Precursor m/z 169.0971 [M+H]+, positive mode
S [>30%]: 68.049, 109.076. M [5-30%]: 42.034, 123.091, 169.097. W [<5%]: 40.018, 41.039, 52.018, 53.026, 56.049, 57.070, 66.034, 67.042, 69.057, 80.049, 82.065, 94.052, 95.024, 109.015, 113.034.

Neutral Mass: 168.0899
Candidate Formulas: C8H12N2O2 (-0.3 ppm)
Formula: C8H12N2O2
Fragments: 123.091 C7H11N2+, 109.076 C6H9N2+
Neutral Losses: CH2O2 (formic acid (or H2O + CO)) to 123.091; C2H4O2 (acetic acid) to 109.076
Smiles: Cc1nn(C)cc1CCC(=O)O
Instrument: Orbitrap ID-X, MSn scans merged into one pseudo-MS2
Collision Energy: NCE 20/30/40/60 merged
